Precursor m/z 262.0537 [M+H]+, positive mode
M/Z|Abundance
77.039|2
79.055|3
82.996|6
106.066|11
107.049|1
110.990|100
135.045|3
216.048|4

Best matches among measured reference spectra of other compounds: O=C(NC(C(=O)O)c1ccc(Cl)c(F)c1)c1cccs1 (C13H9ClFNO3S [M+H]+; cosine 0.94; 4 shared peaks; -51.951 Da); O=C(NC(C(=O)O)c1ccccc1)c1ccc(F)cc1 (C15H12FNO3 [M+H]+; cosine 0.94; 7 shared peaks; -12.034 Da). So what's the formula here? C13H11NO3S. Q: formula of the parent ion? C13H12NO3S+. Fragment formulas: 216.048 C12H10NOS+, 110.990 C5H3OS+, 106.066 C7H8N+, 82.996 C4H3S+, 79.055 C6H7+. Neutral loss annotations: CH2O2 (formic acid (or H2O + CO)) to 216.048. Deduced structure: O=C(NC(C(=O)O)c1ccccc1)c1cccs1. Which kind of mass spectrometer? Bruker timsTOF Pro 2. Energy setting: 20/40/60 eV combined. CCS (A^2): 225.2.
